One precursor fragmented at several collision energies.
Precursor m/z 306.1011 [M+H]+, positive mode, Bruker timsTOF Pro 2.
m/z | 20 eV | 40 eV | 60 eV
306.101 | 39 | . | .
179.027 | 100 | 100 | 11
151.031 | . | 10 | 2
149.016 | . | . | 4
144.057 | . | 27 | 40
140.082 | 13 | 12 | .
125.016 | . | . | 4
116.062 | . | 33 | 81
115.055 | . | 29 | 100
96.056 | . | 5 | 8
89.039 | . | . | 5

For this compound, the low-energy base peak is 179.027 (C10H8ClO+) and the high-energy base peak is 115.055 (C9H7+).
{"fragments": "179.027 C10H8ClO+, 140.082 C6H10N3O+, 116.062 C9H8+, 115.055 C9H7+", "formula": "C15H16ClN3O2", "smiles": "OCCn1cc(NCC2=Cc3cc(Cl)ccc3OC2)cn1"}
